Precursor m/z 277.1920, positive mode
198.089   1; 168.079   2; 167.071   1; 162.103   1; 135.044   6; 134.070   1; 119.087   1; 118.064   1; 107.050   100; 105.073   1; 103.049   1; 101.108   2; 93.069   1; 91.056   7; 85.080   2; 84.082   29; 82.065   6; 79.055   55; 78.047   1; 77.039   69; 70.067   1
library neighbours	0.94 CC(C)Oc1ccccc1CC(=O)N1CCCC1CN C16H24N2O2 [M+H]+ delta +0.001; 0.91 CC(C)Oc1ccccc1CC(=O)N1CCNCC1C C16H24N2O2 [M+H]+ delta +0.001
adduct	[M+H]+
candidate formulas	C15H29ClO2 (-3.2 ppm), C16H24N2O2 (+3.4 ppm), C11H22F2N6 (-9.7 ppm); 9 CHNOPSFCl formulas within 10 ppm
formula	C16H24N2O2
fragments	107.050 C7H7O+, 79.055 C6H7+, 77.039 C6H5+
smiles	CC(C)Oc1ccccc1CC(=O)N1CCC(CN)C1
instrument	Bruker timsTOF Pro 2
collision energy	60 eV
ccs	237.3
